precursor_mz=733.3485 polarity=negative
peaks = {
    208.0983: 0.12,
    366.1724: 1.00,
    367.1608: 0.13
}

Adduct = [2M-H]-
Formula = C22H25NO4
Precursor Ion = C44H49N2O8-
Rdbe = 11
Smiles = COc1cccc(C(C)(CC(=O)O)NC(=O)C2CCCc3ccccc32)c1
Instrument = Bruker timsTOF Pro 2
Collision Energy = stepped 20/40/60 eV
Ccs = 265.4
